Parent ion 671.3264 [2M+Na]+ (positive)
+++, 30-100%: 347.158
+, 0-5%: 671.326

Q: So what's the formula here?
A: C16H24N2O5
Q: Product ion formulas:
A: 347.158 C16H24N2NaO5+
Q: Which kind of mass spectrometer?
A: Bruker timsTOF Pro 2
Q: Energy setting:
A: 20 eV
Q: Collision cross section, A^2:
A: 272.9
